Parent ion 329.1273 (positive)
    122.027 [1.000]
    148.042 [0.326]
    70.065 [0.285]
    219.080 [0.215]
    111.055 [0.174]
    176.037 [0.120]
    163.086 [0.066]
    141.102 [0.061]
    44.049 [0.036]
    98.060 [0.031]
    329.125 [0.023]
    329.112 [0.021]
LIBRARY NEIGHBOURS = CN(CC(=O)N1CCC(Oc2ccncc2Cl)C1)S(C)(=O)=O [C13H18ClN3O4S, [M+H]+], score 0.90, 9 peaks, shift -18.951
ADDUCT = [M+H]+
NEUTRAL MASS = 328.1205
FORMULA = C13H20N4O4S
FRAGMENTS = 219.080 C8H15N2O3S+; 122.027 C3H8NO2S+; 70.065 C4H8N+
SMILES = Cc1ccc(OC2CCN(C(=O)CN(C)S(C)(=O)=O)C2)nn1
INSTRUMENT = Orbitrap ID-X
COLLISION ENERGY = NCE 30%
